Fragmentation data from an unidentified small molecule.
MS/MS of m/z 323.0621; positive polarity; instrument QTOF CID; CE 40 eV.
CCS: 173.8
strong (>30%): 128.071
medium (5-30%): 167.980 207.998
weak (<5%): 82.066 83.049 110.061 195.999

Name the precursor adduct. [M+H]+. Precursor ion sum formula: C15H16ClN2O2S+. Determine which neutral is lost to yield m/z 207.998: C5H9NO2. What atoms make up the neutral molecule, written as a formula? C15H15ClN2O2S. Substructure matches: carboxylic acid; tertiary amine; benzene ring; pyrrolidine; thiazole; aryl chloride. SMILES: O=C(O)C1CCN(Cc2nc(-c3cccc(Cl)c3)cs2)C1.
